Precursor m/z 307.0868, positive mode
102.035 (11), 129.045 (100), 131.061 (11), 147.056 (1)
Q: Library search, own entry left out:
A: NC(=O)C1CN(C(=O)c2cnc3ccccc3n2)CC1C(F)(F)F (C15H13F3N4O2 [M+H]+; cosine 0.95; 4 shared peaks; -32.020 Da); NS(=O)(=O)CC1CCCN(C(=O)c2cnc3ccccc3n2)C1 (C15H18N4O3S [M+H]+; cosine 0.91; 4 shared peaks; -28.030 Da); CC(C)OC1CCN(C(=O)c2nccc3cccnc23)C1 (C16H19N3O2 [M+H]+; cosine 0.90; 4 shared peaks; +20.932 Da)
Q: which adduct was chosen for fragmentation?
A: [M+H]+
Q: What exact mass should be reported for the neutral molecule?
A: 306.0787
Q: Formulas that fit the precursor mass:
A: C8H9F3N8O2 (-1.7 ppm), C13H14N4O3S (+2.8 ppm), C16H16FO3P (-8.4 ppm); 66 CHNOPSFCl formulas within 10 ppm
Q: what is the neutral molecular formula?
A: C13H14N4O3S
Q: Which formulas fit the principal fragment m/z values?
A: 131.061 C8H7N2+; 129.045 C8H5N2+
Q: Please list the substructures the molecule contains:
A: amide; sulfonamide; benzene ring; pyrrolidine
Q: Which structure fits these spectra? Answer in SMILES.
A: NS(=O)(=O)C1CCN(C(=O)c2cnc3ccccc3n2)C1
Q: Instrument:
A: Bruker timsTOF Pro 2
Q: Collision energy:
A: 40 eV
Q: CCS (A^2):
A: 164.6
